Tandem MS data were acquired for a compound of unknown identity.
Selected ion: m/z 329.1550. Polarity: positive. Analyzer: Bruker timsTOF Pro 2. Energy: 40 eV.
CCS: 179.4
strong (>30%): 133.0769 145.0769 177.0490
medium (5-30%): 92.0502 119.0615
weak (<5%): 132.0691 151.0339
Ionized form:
[M+H]+
Monoisotopic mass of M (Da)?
328.1470
Which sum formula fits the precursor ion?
C16H21N6S+
Which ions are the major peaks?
177.0490 C9H9N2S+, 145.0769 C9H9N2+, 133.0769 C8H9N2+, 119.0615 C7H7N2+
Annotation, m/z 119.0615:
C7H7N2+
What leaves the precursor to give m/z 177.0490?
C7H12N4
Give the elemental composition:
C16H20N6S
Calc. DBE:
10
Which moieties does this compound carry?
thioether; pyridine; imidazole
Identify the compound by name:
1-cyclohexyl-5-[({8-methylimidazo[1,2-a]pyridin-2-yl}methyl)sulfanyl]-1H-1,2,3,4-tetrazole
Report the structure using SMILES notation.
Cc1cccn2cc(CSc3nnnn3C3CCCCC3)nc12
